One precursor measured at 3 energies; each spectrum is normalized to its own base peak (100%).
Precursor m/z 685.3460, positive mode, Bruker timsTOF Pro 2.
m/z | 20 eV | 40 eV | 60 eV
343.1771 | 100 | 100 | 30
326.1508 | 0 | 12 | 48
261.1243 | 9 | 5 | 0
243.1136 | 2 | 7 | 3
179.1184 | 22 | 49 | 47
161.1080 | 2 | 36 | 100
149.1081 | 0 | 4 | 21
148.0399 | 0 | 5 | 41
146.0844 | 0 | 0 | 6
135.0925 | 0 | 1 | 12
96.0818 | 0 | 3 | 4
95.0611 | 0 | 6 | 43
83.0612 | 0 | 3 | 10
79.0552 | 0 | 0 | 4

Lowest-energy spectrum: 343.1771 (C18H23N4O3+) on top. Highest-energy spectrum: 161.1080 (C10H13N2+) on top.
adduct: [2M+H]+
formula: C18H22N4O3
smiles: Cn1cc(C(NC(=O)c2ccc(C(N)=O)cc2)C2(CO)CCC2)cn1
name: N1-{[1-(hydroxymethyl)cyclobutyl](1-methyl-1H-pyrazol-4-yl)methyl}benzene-1,4-dicarboxamide
